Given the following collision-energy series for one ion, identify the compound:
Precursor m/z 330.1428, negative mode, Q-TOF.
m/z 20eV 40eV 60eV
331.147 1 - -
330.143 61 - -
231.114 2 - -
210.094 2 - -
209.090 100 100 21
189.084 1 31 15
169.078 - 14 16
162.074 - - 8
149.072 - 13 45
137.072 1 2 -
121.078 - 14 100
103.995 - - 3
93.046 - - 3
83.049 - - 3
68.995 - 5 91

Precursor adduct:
[M-H]-
Best-fit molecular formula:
C15H20F3N3O2
Top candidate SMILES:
Cc1ccc(O)c(CN2CCCC(C(=O)NCC(F)(F)F)C2)n1
